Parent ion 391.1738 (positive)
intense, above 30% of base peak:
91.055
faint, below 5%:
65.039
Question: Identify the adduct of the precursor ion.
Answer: [M+H]+
Question: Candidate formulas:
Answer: C20H21F3N4O (-0.6 ppm), C11H24F2N6O7 (-2.4 ppm), C17H27F5O2S (+3.4 ppm); 52 CHNOPSFCl formulas within 5 ppm
Question: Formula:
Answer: C20H21F3N4O
Question: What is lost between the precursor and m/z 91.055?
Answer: C13H15F3N4O
Question: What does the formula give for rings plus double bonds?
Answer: 11
Question: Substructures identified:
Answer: amide, tertiary amine, benzene ring, pyrrolidine, pyrimidine, trifluoromethyl
Question: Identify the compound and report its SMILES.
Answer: Cc1nc(C(=O)N2CC3CN(Cc4ccccc4)CC3C2)cc(C(F)(F)F)n1
Question: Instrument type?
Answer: Orbitrap ID-X
Question: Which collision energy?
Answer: NCE 60%
